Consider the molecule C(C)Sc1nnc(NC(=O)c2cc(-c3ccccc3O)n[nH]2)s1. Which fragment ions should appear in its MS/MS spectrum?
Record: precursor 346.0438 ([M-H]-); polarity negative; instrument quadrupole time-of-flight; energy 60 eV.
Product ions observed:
159.0563,100 (C9H7N2O-) | 118.0300,58 | 129.0349,50 | 157.0297,27 | 131.0501,21 |
227.0578,12 | 184.0514,11 (C10H6N3O-) | 101.0396,6 | 130.9616,3
